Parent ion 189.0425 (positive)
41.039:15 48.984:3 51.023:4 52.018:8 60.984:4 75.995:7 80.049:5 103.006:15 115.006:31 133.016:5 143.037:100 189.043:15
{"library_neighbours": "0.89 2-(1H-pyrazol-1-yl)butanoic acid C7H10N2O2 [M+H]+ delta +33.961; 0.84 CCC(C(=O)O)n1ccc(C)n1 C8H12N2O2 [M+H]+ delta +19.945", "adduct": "[M+H]+", "neutral_mass": "188.0353", "formula": "C7H9ClN2O2", "precursor_ion": "C7H10ClN2O2+", "neutral_losses": "CH2O2 (formic acid (or H2O + CO)) to 143.037", "rdbe": "4", "groups": "carboxylic acid; pyrazole; aryl chloride", "name": "2-(4-chloro-1H-pyrazol-1-yl)butanoic acid", "smiles": "CCC(C(=O)O)n1cc(Cl)cn1", "instrument": "Orbitrap ID-X, MSn scans merged into one pseudo-MS2", "collision_energy": "merged NCE 20/30/40/60"}
